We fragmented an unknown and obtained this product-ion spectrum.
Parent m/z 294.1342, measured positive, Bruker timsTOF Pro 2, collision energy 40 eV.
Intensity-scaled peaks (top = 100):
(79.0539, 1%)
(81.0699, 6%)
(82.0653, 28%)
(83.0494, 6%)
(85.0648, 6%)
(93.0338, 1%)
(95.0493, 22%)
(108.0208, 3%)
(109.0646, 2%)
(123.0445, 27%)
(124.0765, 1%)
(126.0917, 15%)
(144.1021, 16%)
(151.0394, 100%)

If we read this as [M+H]+, the neutral should be 294.1342 - 1.0073 = 293.1269 Da.
Within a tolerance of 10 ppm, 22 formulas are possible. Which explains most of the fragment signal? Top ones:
C8H19N7O3S -0.3 ppm, 57%
C15H19NO5 +2.0 ppm, 99%
C13H21F2NO2S +2.8 ppm, 99%
Tied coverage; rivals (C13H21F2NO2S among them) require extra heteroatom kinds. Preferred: C15H19NO5, +2.0 ppm, RDBE 7.
Identify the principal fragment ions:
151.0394 C8H7O3+, loss of C7H13NO2
144.1021 C7H14NO2+, loss of C8H6O3
123.0445 C7H7O2+, loss of C8H13NO3
95.0493 C6H7O+, loss of C9H13NO4
82.0653 C5H8N+, loss of C10H12O5
Note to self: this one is COc1ccc(O)c(C(=O)N2CCC(CC(=O)O)CC2)c1, C15H19NO5.
